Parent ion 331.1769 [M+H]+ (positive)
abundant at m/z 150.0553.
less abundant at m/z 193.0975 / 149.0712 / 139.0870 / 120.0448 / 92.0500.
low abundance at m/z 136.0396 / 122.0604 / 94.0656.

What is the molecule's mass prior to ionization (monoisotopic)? 330.1692. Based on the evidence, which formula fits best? C17H22N4O3. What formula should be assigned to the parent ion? C17H23N4O3+. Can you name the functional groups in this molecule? amide, methoxy, pyridine, morpholine, pyrazole. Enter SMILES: COc1nc(C)ccc1C(=O)N1CCOCC1c1c(C)n[nH]c1C. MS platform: Bruker timsTOF Pro 2. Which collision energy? 40 eV. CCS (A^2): 182.0.
